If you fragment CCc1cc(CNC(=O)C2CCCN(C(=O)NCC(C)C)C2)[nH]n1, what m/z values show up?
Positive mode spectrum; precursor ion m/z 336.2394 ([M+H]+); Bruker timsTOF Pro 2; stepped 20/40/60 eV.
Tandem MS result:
109.077 100 C6H9N2+
237.172 73 C12H21N4O+
336.240 22 C17H30N5O2+
84.082 19 C5H10N+
211.145 18 C11H19N2O2+
219.161 12 C12H19N4+
112.076 7 C6H10NO+
263.151 6 C13H19N4O2+
126.103 6 C6H12N3+
111.092 2 C6H11N2+
94.053 2 C5H6N2+
138.103 2 C7H12N3+
Ion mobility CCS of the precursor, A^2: 180.0
